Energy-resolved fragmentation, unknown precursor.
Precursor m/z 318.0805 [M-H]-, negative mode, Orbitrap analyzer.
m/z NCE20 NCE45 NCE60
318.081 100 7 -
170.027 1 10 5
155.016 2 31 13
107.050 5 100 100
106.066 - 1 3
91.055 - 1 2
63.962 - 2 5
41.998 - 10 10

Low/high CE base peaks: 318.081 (C16H16NO4S-) / 107.050 (C7H7O-).
Provide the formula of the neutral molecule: C16H17NO4S. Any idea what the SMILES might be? N(C(=O)COc1ccccc1C)S(=O)(=O)c1ccc(C)cc1.
